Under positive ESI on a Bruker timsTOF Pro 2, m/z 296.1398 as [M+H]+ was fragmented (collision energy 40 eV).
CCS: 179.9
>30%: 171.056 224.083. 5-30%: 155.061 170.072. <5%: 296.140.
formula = C17H17N3O2
fragments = 224.083 C13H10N3O+, 170.072 C10H8N3+
smiles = c1(-c2noc(C3CC(OCC)C3)n2)ccc2ncccc2c1
name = 6-[5-(3-ethoxycyclobutyl)-1,2,4-oxadiazol-3-yl]quinoline
